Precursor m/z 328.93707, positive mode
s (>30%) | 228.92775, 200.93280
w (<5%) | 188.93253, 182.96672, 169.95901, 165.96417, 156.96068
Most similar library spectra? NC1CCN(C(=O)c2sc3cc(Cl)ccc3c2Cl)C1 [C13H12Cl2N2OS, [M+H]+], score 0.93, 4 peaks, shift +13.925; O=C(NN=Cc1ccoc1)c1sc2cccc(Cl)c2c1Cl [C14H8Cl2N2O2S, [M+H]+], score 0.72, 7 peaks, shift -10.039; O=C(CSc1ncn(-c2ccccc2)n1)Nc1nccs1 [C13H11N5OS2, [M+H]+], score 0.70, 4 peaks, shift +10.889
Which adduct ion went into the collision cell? [M+H]+
How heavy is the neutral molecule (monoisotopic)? 327.9299
Best-fit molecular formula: C12H6Cl2N2OS2
Major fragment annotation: 228.92775 C9H3Cl2OS+, 200.93280 C8H3Cl2S+
Annotation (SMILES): c12ccc(Cl)cc1sc(C(=O)Nc1nccs1)c2Cl
MS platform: Orbitrap ID-X
Which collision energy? 60% (normalized)
